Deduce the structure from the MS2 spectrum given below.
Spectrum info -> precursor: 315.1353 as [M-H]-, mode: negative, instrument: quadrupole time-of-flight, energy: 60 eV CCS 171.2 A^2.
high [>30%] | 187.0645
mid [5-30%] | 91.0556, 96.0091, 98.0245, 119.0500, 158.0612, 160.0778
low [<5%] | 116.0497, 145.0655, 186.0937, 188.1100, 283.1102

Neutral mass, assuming [M-H]-: 315.1353 + 1.0073 = 316.1426 Da.
10 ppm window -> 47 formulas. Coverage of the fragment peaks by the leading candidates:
C17H20N2O4 +0.9 ppm, 100%
C11H21N6O3P +4.1 ppm, 100%
C10H17FN8O3 +5.7 ppm, 100%
C15H17FN6O -7.0 ppm, 100%
Result: C17H20N2O4 (+0.9 ppm, RDBE 9). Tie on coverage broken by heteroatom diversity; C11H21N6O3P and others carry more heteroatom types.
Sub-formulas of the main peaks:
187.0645 C11H9NO2-, loss of C6H10NO2
186.0937 C12H12NO-, loss of C5H7NO3
160.0778 C10H10NO-, loss of C7H9NO3
158.0612 C10H8NO-, loss of C7H11NO3
119.0500 C8H7O-, loss of C9H12N2O3
116.0497 C8H6N-, loss of C9H13NO4
98.0245 C4H4NO2-, loss of C13H15NO2
96.0091 C4H2NO2-, loss of C13H17NO2
91.0556 C7H7-, loss of C10H12N2O4
Substructures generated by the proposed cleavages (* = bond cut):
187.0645 *c1ccc(CC2CC(=O)NC2=O)cc1
119.0500 *Cc1ccc(C(*)=O)cc1
98.0245 *C1CC(=O)NC1=O
96.0091 *C1CC(=O)NC1=O
Name: 3-({4-[(2R)-2-(hydroxymethyl)pyrrolidine-1-carbonyl]phenyl}methyl)pyrrolidine-2,5-dione; Formula: C17H20N2O4; SMILES: O=C1CC(Cc2ccc(C(=O)N3CCCC3CO)cc2)C(=O)N1
